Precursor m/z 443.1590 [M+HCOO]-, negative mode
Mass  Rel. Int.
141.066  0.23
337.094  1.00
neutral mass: 398.1608
candidate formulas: C19H27ClN2O5 (-0.1 ppm), C12H26F4N4O4S (-0.7 ppm), C10H20F6N8O2 (-1.4 ppm), C14H27ClF4N2O4 (+3.1 ppm), C13H27F4N2O5P (+3.6 ppm); 64 CHNOPSFCl formulas within 5 ppm
formula: C19H27ClN2O5
fragments: 337.094 C16H18ClN2O4-; 141.066 C6H9N2O2-
rdbe: 7
class: Organic acids and derivatives > Peptidomimetics > Hybrid peptides
smiles: COC(=O)CC(NC(=O)C(NC(=O)OC(C)C)C(C)C)c1ccc(Cl)cc1
name: (S,S)-Valifenalate
instrument: Orbitrap ID-X
collision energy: 15% (normalized)
